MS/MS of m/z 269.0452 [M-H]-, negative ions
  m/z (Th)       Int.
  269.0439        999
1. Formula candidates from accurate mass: C13H12F2O2S (-0.5 ppm), C9H3FN10 (-0.5 ppm), C15H10O5 (-1.3 ppm), C6H12F2N6S2 (-3.0 ppm), C8H7FN6O4 (+4.4 ppm); 21 CHNOPSFCl formulas within 5 ppm
2. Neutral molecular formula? C15H10O5
3. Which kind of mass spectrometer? Orbitrap ID-X
4. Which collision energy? NCE 20%
